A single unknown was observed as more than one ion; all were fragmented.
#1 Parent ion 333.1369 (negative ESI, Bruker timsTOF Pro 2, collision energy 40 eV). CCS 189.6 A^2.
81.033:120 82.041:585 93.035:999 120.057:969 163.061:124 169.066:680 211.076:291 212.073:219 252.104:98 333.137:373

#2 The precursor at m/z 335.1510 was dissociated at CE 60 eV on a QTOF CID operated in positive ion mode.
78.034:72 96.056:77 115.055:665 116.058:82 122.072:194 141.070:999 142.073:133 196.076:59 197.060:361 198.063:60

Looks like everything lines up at 334.1442 from 333.1369 as [M-H]-, 334.1437 from 335.1510 as [M+H]+ neutral.
formula: C19H18N4O2
fragments: from the [M+H]+ precursor, 197.060 C13H9O2+, 141.070 C11H9+, 122.072 C6H8N3+, 96.056 C4H6N3+, 78.034 C5H4N+
smiles: O=C(NC1CCc2ncnn2C1)c1ccc(Oc2ccccc2)cc1
